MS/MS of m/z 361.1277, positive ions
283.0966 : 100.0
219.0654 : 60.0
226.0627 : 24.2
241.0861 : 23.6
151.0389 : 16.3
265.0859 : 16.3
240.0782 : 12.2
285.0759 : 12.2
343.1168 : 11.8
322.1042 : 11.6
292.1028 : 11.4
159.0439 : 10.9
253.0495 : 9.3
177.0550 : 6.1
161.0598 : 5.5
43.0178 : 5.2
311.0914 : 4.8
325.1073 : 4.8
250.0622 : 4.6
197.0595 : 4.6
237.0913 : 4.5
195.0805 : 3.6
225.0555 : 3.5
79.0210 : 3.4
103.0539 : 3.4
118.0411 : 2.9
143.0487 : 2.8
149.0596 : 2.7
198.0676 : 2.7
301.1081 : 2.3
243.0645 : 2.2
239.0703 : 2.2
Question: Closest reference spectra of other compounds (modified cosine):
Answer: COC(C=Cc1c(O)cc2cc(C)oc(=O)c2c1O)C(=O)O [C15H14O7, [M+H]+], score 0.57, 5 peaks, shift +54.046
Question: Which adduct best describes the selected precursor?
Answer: [M+H]+
Question: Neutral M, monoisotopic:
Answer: 360.1209
Question: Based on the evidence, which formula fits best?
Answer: C19H20O7
Question: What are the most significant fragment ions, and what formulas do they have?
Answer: 285.0759 C16H13O5+; 283.0966 C17H15O4+; 265.0859 C17H13O3+; 241.0861 C15H13O3+; 240.0782 C15H12O3+; 226.0627 C14H10O3+; 219.0654 C12H11O4+; 151.0389 C8H7O3+
Question: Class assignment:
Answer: Benzofurans
Question: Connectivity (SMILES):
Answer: COC(=O)C1C(CC(C)=O)C=CC(O)C12Oc1cc(C)cc(O)c1C2=O
Question: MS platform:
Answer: Orbitrap ID-X
Question: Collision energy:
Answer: stepped or merged NCE 15/20/60
